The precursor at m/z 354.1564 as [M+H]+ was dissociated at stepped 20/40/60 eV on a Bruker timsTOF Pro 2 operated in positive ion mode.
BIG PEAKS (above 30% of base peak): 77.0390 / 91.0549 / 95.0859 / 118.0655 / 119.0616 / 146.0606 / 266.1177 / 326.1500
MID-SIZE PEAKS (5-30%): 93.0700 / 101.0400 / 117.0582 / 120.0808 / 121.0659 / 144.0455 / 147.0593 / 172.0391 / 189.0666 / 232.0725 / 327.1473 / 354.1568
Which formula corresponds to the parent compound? C18H19N5O3
Structure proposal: C#CCCC1(CCC(=O)Nc2ccc(C3CC(=O)NC(=O)N3)cc2)N=N1
